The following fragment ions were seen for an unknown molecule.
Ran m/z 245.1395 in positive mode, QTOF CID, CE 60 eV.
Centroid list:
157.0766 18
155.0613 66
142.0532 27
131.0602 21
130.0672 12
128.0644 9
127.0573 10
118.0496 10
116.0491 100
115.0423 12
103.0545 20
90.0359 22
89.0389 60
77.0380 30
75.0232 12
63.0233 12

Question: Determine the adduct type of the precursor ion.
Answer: [M+H]+
Question: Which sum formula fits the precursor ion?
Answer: C13H17N4O+
Question: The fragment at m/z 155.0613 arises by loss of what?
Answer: C3H10N2O
Question: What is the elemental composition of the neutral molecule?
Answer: C13H16N4O
Question: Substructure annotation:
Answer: amide; primary amine; benzene ring; pyrazole
Question: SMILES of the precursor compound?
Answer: Cc1ccn(-c2cccc(C(=O)NCCN)c2)n1
